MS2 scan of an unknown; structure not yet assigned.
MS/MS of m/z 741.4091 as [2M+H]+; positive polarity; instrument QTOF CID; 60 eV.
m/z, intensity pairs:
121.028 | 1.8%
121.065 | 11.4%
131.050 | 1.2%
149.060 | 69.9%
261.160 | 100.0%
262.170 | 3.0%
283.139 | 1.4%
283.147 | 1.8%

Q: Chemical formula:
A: C20H26N4O3
Q: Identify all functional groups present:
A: amide, tertiary amine, benzene ring, piperazine
Q: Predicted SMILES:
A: CCOc1ccccc1C(=O)N1CCN(C(C)c2nc(C3CC3)no2)CC1
